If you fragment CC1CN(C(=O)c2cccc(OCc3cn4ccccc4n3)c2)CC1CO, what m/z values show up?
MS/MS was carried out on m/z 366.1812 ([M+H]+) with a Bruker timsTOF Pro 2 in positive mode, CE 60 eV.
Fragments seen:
78.035|11, 105.045|49, 131.061|100, 195.093|6, 223.088|3, 234.079|3
Ion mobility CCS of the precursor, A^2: 189.7
